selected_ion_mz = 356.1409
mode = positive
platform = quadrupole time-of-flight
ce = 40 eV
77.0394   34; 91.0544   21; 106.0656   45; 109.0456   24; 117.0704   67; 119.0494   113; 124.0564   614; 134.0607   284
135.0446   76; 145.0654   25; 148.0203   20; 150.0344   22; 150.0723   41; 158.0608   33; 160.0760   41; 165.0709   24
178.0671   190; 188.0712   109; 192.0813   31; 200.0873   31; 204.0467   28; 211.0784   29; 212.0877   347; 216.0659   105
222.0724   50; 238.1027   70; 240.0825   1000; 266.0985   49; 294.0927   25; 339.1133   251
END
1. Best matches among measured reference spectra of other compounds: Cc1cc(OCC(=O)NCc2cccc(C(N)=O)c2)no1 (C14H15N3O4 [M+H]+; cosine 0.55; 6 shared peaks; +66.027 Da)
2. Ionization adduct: [M+H]+
3. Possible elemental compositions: C19H18FN3O3 (+1.1 ppm), C14H19ClFN7O (+3.5 ppm), C13H23ClFN3O5 (+7.3 ppm), C10H21F4N3O6 (-8.5 ppm), C14H16F3N7O (-9.1 ppm); 73 CHNOPSFCl formulas within 10 ppm
4. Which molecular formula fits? C19H18FN3O3
5. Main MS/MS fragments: 339.1133 C19H16FN2O3+, 216.0659 C12H10NO3+, 178.0671 C10H9FNO+, 124.0564 C7H7FN+, 119.0494 C8H7O+
6. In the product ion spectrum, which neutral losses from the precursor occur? H3N (ammonia) to 339.1133
7. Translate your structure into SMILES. NC(=O)c1cccc(CNC(=O)C2CC(=O)N(c3ccccc3F)C2)c1
